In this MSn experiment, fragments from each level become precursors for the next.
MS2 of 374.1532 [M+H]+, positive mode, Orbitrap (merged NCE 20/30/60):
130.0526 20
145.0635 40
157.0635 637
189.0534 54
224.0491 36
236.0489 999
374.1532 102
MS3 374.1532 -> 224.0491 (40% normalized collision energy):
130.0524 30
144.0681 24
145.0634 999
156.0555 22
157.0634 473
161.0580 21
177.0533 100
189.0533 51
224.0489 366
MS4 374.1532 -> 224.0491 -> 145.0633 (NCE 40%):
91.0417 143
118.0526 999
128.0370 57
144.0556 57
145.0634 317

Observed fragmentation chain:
C19H24N3O3S+ -(C10H14O)-> C9H10N3O2S+ -(CH3O2S)-> C8H7N3+
Formula: C19H23N3O3S
Smiles: CS(=O)(=O)c1ccc2ncnc(N3CC4(CCOCC4)C3C3CC3)c2c1
